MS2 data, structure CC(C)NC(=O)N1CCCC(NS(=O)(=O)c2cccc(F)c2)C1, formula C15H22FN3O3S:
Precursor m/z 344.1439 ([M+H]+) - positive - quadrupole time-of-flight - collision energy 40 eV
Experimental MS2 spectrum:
strong (>30%): 84.0822 95.0303
medium (5-30%): 158.9920 259.0916
weak (<5%): 125.0724 188.0178 242.0655 285.0717
